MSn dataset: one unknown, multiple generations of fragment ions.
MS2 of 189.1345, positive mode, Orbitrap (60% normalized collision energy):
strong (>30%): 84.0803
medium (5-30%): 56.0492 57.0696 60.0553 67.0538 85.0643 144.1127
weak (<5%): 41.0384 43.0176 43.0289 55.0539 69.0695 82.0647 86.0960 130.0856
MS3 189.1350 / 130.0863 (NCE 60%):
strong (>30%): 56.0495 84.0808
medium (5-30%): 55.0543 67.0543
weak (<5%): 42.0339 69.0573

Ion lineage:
C7H17N4O2+, minus CH5N3 gives C6H12NO2+
1. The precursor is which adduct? [M+H]+
2. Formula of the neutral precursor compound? C7H16N4O2
3. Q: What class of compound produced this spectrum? Organic acids and derivatives > Carboxylic acids and derivatives > Amino acids, peptides, and analogues
4. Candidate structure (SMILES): C(CCCC(N)C(=O)O)N=C(N)N
5. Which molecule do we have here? L-Homoarginine
6. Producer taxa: Lathyrus tingitanus, Lathyrus sativus, Lathyrus cicera
